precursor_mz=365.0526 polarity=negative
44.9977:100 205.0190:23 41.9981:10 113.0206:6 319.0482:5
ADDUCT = [M+HCOO]-
FORMULA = C14H10F2N4OS
PRECURSOR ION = C15H11F2N4O3S-
FRAGMENTS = 319.0482 C14H9F2N4OS-, 205.0190 C8H5N4OS-, 113.0206 C6H3F2-, 41.9981 CNO-
INSTRUMENT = Orbitrap ID-X
COLLISION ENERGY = NCE 20%
